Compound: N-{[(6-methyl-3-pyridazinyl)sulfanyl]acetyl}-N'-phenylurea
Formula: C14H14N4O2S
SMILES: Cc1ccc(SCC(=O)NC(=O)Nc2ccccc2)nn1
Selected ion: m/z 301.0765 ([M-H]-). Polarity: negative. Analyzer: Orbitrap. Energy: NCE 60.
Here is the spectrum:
(41.998;91),(60.975;7),(72.975;66),(92.050;7),(105.045;11),(108.056;100),(125.017;14),(139.033;4)
